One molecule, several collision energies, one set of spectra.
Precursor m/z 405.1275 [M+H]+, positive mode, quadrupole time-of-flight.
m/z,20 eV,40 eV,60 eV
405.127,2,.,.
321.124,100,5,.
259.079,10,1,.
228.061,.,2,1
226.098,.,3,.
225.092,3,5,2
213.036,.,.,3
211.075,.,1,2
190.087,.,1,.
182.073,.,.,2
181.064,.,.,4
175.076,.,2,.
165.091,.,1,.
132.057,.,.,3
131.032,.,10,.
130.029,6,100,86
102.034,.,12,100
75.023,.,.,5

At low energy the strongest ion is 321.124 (C19H17N2O3+), but at high energy 102.034 (C7H4N+) outgrows it.
fragments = 321.124 C19H17N2O3+, 130.029 C8H4NO+, 102.034 C7H4N+
formula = C23H20N2O3S
smiles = COc1cc2c(cc1OC)C(c1cccs1)N(C(=O)c1ccc(C#N)cc1)CC2
